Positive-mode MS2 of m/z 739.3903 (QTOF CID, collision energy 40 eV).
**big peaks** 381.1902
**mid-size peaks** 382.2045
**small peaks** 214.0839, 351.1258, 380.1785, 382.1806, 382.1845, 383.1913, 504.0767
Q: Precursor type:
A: [2M+Na]+
Q: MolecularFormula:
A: C19H26N4O3
Q: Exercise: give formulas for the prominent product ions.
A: 381.1902 C19H26N4NaO3+
Q: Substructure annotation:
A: amide; benzene ring; pyrazole
Q: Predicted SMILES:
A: CCOc1cc2c(cc1OCC)CN(C(=O)c1c(C)nn(C)c1N)CC2
